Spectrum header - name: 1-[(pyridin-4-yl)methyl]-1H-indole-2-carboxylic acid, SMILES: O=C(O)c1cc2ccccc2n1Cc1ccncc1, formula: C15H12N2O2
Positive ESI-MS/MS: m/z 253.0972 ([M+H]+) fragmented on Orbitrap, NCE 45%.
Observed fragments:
93.057/1.000 117.057/0.023 161.047/0.022 206.084/0.042 207.092/0.075 209.107/0.026 234.079/0.163 235.087/0.137
